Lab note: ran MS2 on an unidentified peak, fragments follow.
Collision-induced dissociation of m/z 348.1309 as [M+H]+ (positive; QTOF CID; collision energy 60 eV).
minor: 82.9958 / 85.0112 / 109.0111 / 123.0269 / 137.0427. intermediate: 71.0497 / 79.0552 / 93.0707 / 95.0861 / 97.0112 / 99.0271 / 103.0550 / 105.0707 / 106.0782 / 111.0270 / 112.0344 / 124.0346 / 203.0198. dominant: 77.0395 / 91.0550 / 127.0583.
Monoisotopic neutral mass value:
347.1225
Assign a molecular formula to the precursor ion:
C15H26NO4S2+
Q: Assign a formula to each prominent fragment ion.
127.0583 C7H11S+; 124.0346 C7H8S+; 93.0707 C7H9+; 79.0552 C6H7+; 71.0497 C4H7O+
Any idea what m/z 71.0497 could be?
C4H7O+
Neutral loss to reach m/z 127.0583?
C8H15NO4S
Neutral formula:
C15H25NO4S2
How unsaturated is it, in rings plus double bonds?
4
Substructures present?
sulfonamide, thiophene
Connectivity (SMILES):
O1CCC(OCC(C)NS(=O)(=O)c2ccc(C(C)(C)C)s2)C1
